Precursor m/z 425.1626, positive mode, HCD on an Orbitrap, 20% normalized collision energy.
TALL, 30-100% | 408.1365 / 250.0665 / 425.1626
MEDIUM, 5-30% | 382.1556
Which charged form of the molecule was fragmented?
[M+H]+
Molecule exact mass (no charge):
424.1547
Candidate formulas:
C14H23ClF2N8O3 (+0.8 ppm), C22H21FN4O4 (+1.5 ppm), C22H29FO3S2 (+2.6 ppm), C23H30Cl2O3 (-4.4 ppm); 96 CHNOPSFCl formulas within 5 ppm
What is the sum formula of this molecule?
C22H21FN4O4
Which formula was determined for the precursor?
C22H22FN4O4+
Exercise: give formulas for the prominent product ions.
408.1365 C22H19FN3O4+, 382.1556 C21H21FN3O3+, 250.0665 C16H9FNO+
Propose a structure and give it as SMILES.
C(CCNC(N)=O)C(NC(=O)c1cc(-c2ccc(F)cc2)nc2ccccc12)C(=O)O
Name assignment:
EiM08-22274
